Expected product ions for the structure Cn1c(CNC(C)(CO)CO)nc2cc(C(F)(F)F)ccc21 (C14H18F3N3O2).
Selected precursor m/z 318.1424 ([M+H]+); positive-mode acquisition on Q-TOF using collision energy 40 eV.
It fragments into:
<peak mz="201.064" i="1000"/>  <peak mz="213.064" i="773"/>  <peak mz="118.087" i="64"/>  <peak mz="160.038" i="33"/>  <peak mz="181.058" i="20"/>
